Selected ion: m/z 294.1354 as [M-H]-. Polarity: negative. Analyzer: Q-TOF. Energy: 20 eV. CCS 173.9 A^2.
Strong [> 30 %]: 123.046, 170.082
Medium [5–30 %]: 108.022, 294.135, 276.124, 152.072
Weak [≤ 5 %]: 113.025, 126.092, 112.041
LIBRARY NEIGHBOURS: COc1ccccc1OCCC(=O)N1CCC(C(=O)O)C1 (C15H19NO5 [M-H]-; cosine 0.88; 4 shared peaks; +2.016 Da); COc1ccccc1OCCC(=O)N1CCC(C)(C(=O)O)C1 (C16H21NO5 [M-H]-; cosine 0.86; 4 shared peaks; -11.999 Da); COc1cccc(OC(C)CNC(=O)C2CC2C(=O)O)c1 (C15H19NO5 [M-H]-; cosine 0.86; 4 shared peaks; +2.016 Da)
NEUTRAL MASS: 295.1420
CANDIDATE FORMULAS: C12H22FNO6 (-1.5 ppm), C8H18F5N5O (-1.6 ppm), C15H21NO5 (+2.4 ppm), C9H22N5O4P (+5.9 ppm), C10H19F2N5O3 (-9.9 ppm); 19 CHNOPSFCl formulas within 10 ppm
FORMULA: C15H21NO5
PRECURSOR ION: C15H20NO5-
NEUTRAL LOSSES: H2O (water) to 276.124
SMILES: COc1ccccc1OC(C)CNC(=O)C(C)CC(=O)O
